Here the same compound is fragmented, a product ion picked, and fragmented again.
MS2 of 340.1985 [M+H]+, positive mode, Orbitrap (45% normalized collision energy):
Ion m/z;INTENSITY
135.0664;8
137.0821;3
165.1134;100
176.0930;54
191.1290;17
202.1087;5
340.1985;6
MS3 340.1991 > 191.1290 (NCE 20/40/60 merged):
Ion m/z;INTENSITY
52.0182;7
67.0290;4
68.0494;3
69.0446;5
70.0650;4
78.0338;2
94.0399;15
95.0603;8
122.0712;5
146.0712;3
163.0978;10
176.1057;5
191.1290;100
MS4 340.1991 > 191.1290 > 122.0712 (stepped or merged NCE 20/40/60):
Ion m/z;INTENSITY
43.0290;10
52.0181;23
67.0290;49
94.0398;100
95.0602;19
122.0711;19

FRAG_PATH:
C16H22N9+ -(C6H7N5)-> C10H15N4+ -(C4H7N)-> C6H8N3+
Composition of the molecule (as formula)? C16H21N9. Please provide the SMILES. CCNc1ccnc(N2CCN(c3nccn4c(C)nnc34)CC2)n1.
